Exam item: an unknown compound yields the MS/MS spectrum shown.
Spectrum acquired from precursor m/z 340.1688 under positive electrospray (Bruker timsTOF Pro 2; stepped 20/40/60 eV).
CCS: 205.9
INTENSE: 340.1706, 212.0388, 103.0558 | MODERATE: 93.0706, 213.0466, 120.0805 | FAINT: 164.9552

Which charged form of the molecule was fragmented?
[M+H]+
Give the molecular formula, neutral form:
C16H25N3O3S
Report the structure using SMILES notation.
Cc1cc(S(N)(=O)=O)cc(C(=O)N2CC(C)N(C)CC2C)c1C
